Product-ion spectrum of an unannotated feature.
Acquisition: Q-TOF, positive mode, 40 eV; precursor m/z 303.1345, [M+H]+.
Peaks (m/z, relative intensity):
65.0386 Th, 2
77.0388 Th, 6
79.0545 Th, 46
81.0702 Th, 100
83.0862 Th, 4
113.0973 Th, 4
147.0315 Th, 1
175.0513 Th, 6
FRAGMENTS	175.0513 C9H7N2O2+; 83.0862 C6H11+; 81.0702 C6H9+; 79.0545 C6H7+; 77.0388 C6H5+
DIAGNOSTIC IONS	77.0388 = phenyl
FORMULA	C16H18N2O4
RDBE	9
SMILES	C(CC1(c2nc(-c3ccc4c(c3)OCO4)no2)CCC1)OC
